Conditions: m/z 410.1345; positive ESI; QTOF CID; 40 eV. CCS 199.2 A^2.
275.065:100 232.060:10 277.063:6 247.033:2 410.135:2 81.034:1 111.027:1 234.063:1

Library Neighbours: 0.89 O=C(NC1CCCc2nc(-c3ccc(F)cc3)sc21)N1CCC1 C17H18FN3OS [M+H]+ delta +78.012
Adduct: [M+H]+
Formula: C22H20FN3O2S
Fragments: 275.065 C14H12FN2OS+; 232.060 C13H11FNS+
Smiles: C(=O)(NC1CCCc2nc(-c3ccc(F)cc3)sc21)N(CC#C)Cc1ccco1
